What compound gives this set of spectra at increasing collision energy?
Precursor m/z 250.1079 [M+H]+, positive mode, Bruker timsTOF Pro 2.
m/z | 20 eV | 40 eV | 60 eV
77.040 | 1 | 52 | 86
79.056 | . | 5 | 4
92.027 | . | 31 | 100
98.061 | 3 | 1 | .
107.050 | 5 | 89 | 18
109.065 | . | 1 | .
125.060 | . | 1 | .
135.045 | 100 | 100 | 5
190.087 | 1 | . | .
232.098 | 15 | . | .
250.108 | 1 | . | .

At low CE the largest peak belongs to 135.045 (C8H7O2+); by high CE, 92.027 (C6H4O+) is largest.
What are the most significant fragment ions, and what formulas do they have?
232.098 C13H14NO3+, 135.045 C8H7O2+, 107.050 C7H7O+, 92.027 C6H4O+, 77.040 C6H5+
Which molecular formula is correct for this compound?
C13H15NO4
Annotated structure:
C1CC1(CC(=O)O)NC(=O)c1cccc(OC)c1
